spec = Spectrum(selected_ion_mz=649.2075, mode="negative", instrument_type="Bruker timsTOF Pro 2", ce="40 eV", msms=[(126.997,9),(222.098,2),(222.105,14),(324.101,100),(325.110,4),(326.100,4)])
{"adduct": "[2M-H]-", "neutral_mass": "325.1081", "formula": "C16H20ClNO4", "fragments": "324.101 C16H19ClNO4-, 222.105 C13H17ClN-, 126.997 C6H4ClO-", "smiles": "O=C(O)CC1CCCN(C(=O)COc2ccc(Cl)cc2)CC1", "name": "2-{1-[2-(4-chlorophenoxy)acetyl]azepan-4-yl}acetic acid"}
